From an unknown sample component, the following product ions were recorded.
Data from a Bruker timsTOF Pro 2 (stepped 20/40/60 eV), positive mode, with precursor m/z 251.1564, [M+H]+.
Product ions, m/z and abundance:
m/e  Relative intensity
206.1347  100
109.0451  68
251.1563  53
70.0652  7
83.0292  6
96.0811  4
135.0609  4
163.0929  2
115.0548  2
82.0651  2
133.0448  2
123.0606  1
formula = C14H19FN2O
smiles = NC(=O)CN1CCC(Cc2ccccc2F)CC1
